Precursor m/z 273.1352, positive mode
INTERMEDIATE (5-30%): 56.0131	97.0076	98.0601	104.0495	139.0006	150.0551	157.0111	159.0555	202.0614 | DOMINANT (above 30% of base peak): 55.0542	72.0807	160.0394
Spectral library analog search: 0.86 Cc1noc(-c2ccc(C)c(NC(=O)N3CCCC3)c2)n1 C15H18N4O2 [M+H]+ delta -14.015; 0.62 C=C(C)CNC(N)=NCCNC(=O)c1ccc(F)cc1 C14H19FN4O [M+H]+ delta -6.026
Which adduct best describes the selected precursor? [M+H]+
What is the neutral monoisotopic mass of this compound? 272.1273
What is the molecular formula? C14H16N4O2
Ion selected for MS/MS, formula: C14H17N4O2+
Which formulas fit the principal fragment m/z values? 202.0614 C10H8N3O2+; 104.0495 C7H6N+; 98.0601 C5H8NO+; 72.0807 C4H10N+; 55.0542 C4H7+
Which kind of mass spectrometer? Orbitrap ID-X
Energy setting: NCE 60
